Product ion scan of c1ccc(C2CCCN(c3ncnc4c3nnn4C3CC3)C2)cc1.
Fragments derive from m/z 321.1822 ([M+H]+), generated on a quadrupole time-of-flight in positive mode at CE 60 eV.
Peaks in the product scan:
strong (>30%): 91.055 [C7H7+] 107.061 115.055 [C9H7+] 117.067 128.063 [C10H8+]
medium (5-30%): 80.050 [C5H6N+] 105.046 120.056 127.055 [C10H7+] 132.057 133.061 134.072 161.083 173.083
Ion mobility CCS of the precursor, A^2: 179.2
